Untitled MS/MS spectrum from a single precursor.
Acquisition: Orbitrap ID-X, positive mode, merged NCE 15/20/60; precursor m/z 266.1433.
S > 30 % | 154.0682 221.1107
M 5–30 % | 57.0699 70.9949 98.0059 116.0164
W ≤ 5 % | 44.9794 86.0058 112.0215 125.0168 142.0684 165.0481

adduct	[M+H]+
precursor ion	C12H20N5S+
fragments	154.0682 C8H12NS+; 142.0684 C7H12NS+; 98.0059 C4H4NS+; 57.0699 C4H9+
diagnostic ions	57.0699 = butyl cation
formula	C12H19N5S
smiles	CC(N)c1cn(Cc2csc(C(C)(C)C)n2)nn1
